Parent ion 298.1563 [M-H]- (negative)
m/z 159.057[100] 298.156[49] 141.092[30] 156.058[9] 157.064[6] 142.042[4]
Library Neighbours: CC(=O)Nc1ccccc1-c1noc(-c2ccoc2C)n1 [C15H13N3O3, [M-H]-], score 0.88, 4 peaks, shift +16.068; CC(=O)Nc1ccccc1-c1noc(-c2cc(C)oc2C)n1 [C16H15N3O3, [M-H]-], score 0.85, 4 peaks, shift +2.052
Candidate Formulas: C17H21N3O2 (+0.7 ppm), C12H27FNO4P (-8.7 ppm), C13H17N9 (+9.6 ppm); 23 CHNOPSFCl formulas within 10 ppm
Formula: C17H21N3O2
Fragments: 156.058 C9H6N3-, 142.042 C8H4N3-
Groups: amide; benzene ring
Smiles: CCC1(c2nc(-c3ccccc3NC(C)=O)no2)CCCC1
Instrument: Bruker timsTOF Pro 2
Collision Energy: 20 eV
Ccs: 175.7
